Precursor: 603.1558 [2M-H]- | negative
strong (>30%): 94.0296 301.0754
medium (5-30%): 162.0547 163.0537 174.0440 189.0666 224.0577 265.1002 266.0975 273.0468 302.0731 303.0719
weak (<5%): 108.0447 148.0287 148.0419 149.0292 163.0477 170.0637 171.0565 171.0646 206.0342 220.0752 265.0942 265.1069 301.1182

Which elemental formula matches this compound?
C16H15ClN2O2
Tentative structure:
O=C(c1cccc(=O)[nH]1)N1CCCC1c1ccccc1Cl
Instrument:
Bruker timsTOF Pro 2
CE:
60 eV
CCS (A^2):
226.3
